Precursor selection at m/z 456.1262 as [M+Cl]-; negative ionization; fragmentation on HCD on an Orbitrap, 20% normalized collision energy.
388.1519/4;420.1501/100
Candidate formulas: C19H27ClF3N3S (+0.4 ppm), C22H23N5O2S (-1.1 ppm), C17H18F3N9O (-4.4 ppm), C19H25Cl2N7 (+4.6 ppm); 79 CHNOPSFCl formulas within 5 ppm. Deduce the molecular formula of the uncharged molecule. C22H23N5O2S. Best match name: N-[3-(METHYLSULFANYL)PHENYL]-1-[5-(PYRIDIN-4-YL)-1H-PYRAZOLE-3-CARBONYL]PIPERIDINE-4-CARBOXAMIDE. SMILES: C(=O)(c1cc(-c2ccncc2)n[nH]1)N1CCC(C(=O)Nc2cccc(SC)c2)CC1.
